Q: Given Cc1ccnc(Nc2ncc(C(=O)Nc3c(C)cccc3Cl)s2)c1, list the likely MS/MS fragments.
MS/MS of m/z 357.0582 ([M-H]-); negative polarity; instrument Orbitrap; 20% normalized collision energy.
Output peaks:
    m/z (Th)       I(rel)   Annotation
    163.0330          446
    165.0219          217
    190.0439          116     C9H8N3S-
    321.0814          229  C17H13N4OS-
    357.0580         1000 C17H14ClN4OS-
